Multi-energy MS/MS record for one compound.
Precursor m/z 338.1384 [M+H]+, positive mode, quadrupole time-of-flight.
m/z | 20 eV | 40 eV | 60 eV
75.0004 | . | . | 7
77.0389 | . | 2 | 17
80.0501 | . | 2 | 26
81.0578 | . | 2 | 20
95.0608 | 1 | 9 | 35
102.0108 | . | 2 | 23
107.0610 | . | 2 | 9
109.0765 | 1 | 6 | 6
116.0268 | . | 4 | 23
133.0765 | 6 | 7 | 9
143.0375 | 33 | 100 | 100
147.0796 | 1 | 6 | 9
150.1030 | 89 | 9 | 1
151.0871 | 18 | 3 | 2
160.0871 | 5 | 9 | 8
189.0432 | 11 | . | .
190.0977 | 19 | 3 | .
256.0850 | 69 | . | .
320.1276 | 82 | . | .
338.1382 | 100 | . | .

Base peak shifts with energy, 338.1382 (C15H21ClN5O2+) first, then 143.0375 (C6H8ClN2+) at the top of the ramp.
- Annotate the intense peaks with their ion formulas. 320.1276 C15H19ClN5O+, 256.0850 C11H15ClN3O2+, 190.0977 C10H12N3O+, 151.0871 C8H11N2O+, 150.1030 C8H12N3+, 143.0375 C6H8ClN2+, 95.0608 C5H7N2+, 81.0578 C5H7N+
- Which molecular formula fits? C15H20ClN5O2
- Tentative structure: Cc1nn(CC(=O)NC2CCOC2c2ccnn2C)c(C)c1Cl
